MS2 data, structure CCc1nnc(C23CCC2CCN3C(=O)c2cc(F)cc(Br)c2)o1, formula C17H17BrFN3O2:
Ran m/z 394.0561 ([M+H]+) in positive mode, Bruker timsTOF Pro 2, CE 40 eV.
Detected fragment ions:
**ABUNDANT [over 30%]** 200.935 [C7H3BrFO+]
**LESS ABUNDANT [5 to 30%]** 296.008 [C13H12BrFNO+], 177.103, 172.940 [C6H3BrF+], 165.103, 121.077
**LOW ABUNDANCE [up to 5%]** 217.090 [C13H12FNO+]
Collision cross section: 185.6
